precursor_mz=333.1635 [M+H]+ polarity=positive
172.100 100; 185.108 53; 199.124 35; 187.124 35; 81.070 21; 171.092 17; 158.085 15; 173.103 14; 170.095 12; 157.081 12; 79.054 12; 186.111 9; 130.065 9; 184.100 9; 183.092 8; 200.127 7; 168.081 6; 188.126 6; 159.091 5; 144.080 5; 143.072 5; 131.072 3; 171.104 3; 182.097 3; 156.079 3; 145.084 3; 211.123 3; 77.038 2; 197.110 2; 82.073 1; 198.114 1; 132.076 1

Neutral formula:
C18H24N2O2S
Fragment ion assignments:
199.124 C13H15N2+; 187.124 C12H15N2+; 185.108 C12H13N2+; 172.100 C11H12N2+; 171.092 C11H11N2+; 170.095 C12H12N+; 158.085 C10H10N2+; 81.070 C6H9+
In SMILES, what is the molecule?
CCc1c(C)nc2ccccc2c1NCC1CCS(=O)(=O)CC1
Instrument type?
Bruker timsTOF Pro 2
Which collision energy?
60 eV
Collision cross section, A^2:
181.4
